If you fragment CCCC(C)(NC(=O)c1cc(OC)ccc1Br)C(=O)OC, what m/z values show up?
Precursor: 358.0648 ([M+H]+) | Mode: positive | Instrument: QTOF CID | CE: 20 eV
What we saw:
above 30% of base peak:
212.9549, 298.0438
5-30%:
326.0383
below 5%:
129.0916, 358.0643
Collision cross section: 170.3
